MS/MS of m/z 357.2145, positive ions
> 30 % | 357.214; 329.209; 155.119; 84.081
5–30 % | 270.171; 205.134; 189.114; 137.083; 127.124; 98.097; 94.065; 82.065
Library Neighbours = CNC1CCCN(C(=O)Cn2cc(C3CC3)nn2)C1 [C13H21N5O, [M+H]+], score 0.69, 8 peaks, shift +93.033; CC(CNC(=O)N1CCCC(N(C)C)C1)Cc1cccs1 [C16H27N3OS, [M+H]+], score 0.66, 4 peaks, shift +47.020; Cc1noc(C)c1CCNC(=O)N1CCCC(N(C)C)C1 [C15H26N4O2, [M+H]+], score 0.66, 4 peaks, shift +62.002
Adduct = [M+H]+
Neutral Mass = 356.2073
Formula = C17H24N8O
Fragments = 155.119 C8H15N2O+; 127.124 C7H15N2+; 94.065 C6H8N+; 84.081 C5H10N+; 82.065 C5H8N+
Rdbe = 10
Smiles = c1cn2nnnc2c(N2CC3CN(C4CCCN(C)C4=O)CC3(C)C2)n1
Instrument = Bruker timsTOF Pro 2
Collision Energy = 20/40/60 eV combined
Ccs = 180.0
